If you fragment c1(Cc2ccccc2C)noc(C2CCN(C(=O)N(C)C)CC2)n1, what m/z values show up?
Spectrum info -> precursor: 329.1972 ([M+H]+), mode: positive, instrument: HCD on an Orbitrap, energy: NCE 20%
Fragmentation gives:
strong (>30%): 112.0756 173.0710 284.1394
medium (5-30%): 72.0443 84.0807 105.0698 145.0760 329.1970
